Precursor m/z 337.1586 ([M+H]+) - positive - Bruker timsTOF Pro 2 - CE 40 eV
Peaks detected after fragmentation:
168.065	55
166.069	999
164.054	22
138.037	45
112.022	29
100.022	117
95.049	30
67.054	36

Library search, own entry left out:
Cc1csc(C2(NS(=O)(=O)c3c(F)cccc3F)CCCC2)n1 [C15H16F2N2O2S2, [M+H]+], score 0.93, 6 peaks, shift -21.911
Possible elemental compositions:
C17H24N2O3S (+1.7 ppm), C13H23F2N4O2P (-4.0 ppm), C12H25ClN6OS (+4.2 ppm); 50 CHNOPSFCl formulas within 10 ppm
From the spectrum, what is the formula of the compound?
C17H24N2O3S
Assign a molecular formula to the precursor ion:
C17H25N2O3S+
Index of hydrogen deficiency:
7
Q: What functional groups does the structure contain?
ester, amide, methoxy, thiazole
Propose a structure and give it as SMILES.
COC(=O)C1CCCC1C(=O)NC1(c2nc(C)cs2)CCCC1
